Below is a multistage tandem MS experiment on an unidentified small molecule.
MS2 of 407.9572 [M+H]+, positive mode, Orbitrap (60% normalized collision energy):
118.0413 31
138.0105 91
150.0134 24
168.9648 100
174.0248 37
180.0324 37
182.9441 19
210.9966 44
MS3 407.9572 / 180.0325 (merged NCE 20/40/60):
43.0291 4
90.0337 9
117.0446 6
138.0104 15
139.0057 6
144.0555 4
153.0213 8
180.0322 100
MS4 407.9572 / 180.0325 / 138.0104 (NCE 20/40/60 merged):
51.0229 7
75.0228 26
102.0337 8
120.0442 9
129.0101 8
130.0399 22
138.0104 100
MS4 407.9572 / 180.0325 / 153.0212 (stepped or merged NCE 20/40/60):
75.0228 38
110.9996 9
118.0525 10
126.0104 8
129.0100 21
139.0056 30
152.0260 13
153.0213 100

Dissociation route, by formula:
C16H12BrClN3OS+, minus C8H5BrOS gives C8H7ClN3+, minus CH2N2 gives C7H5ClN+
C16H12BrClN3OS+, minus C8H5BrOS gives C8H7ClN3+, minus CHN gives C7H6ClN2+
Q: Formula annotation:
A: C16H11BrClN3OS
Q: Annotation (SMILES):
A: c1cccc(-c2nc(SCC(=O)c3ccc(Br)cc3)n[nH]2)c1Cl
